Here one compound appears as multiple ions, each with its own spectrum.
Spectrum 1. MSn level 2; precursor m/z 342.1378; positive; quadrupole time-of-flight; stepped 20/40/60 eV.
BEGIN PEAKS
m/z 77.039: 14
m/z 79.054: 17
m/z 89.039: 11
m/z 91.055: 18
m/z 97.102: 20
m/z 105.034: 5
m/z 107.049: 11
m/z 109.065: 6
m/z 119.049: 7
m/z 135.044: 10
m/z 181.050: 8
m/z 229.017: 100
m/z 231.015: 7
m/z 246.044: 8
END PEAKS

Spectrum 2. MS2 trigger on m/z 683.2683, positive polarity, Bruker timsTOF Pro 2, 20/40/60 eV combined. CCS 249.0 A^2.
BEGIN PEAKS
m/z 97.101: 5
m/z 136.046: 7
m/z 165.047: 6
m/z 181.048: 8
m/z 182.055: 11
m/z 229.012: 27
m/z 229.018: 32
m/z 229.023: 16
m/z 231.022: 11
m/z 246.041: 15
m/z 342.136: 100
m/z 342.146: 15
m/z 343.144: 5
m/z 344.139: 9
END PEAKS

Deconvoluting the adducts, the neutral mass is 341.1305 from 342.1378 as [M+H]+; 341.1305 from 683.2683 as [2M+H]+.
1. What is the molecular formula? C16H23NO5S
2. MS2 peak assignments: from the [2M+H]+ precursor, 342.136 C16H24NO5S+, 229.018 C9H9O5S+, 97.101 C7H13+
3. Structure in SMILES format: COc1ccc(CC(=O)O)cc1S(=O)(=O)NCC1CCCC1C
